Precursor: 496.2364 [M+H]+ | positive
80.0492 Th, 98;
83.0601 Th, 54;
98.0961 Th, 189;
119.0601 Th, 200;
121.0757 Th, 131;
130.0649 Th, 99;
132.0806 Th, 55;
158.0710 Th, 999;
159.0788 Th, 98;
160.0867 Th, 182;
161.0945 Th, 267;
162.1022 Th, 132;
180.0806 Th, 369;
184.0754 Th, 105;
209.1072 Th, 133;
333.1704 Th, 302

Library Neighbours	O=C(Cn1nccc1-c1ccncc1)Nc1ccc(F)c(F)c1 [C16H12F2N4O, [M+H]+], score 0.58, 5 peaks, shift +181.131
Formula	C26H33N5O3S
Smiles	CC1CCN(S(=O)(=O)c2ccc3c(ccn3CCC(=O)N3CCN(c4ccccn4)CC3)c2)CC1
Name	3-{5-[(4-METHYLPIPERIDIN-1-YL)SULFONYL]-1H-INDOL-1-YL}-1-[4-(PYRIDIN-2-YL)PIPERAZIN-1-YL]PROPAN-1-ONE
Instrument	Orbitrap ID-X
Collision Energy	NCE 60%
